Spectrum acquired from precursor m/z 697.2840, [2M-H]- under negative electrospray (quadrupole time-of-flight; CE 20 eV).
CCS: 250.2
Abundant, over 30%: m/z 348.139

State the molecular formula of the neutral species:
C17H23N3O3S
